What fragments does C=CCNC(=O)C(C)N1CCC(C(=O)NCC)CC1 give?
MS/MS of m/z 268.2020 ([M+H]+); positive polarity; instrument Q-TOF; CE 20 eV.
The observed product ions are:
**intense (30-100%)** 183.150 [C10H19N2O+], 268.203 [C14H26N3O2+]
**moderate (5-30%)** 195.150 [C11H19N2O+], 223.145 [C12H19N2O2+]
**faint (0-5%)** 138.092 [C8H12NO+]
